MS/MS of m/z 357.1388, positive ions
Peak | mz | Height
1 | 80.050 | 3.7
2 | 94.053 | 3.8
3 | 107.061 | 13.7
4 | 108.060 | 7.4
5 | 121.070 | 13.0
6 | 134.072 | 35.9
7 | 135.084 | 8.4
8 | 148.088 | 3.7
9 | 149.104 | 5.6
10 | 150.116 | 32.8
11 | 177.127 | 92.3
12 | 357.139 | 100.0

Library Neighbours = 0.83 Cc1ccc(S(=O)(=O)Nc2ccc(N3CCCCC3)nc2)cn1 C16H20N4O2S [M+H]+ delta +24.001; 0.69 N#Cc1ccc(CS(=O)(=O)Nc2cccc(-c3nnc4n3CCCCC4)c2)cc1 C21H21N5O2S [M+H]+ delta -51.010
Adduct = [M+H]+
Formula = C18H20N4O2S
Fragments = 150.116 C9H14N2+; 148.088 C8H10N3+; 134.072 C7H8N3+; 107.061 C6H7N2+; 94.053 C5H6N2+; 80.050 C5H6N+
Groups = nitrile, sulfonamide, benzene ring, pyridine, piperidine
Name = 4-cyano-2-methyl-N-[6-(piperidin-1-yl)pyridin-3-yl]benzene-1-sulfonamide
Smiles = Cc1cc(C#N)ccc1S(=O)(=O)Nc1ccc(N2CCCCC2)nc1
Instrument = Bruker timsTOF Pro 2
Collision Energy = 20/40/60 eV combined
Ccs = 193.0
